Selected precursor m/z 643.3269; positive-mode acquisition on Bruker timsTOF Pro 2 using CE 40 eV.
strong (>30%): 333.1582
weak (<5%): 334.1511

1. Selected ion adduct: [2M+Na]+
2. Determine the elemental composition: C19H22N2O2
3. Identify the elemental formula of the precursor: C38H44N4NaO4+
4. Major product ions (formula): 333.1582 C19H22N2NaO2+
